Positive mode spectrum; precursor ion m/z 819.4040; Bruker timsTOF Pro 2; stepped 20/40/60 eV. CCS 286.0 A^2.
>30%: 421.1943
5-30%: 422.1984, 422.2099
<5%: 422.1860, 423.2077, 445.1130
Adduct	[2M+Na]+
Formula	C20H26N6O3
Precursor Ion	C40H52N12NaO6+
